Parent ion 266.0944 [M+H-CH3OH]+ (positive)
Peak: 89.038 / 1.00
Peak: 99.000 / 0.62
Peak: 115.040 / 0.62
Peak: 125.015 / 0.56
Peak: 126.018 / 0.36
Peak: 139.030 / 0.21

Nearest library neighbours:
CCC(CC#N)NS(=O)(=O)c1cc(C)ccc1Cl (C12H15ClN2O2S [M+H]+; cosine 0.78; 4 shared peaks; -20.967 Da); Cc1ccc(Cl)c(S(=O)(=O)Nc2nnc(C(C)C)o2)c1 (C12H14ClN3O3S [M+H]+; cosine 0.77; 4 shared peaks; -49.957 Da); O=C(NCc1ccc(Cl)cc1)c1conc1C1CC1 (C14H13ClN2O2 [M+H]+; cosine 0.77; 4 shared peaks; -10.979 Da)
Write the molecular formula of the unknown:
C15H20ClNO3
What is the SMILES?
COCC(NC(=O)c1ccc(Cl)cc1C)C1CCCO1
Instrument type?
Bruker timsTOF Pro 2
Collision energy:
60 eV
CCS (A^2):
158.8
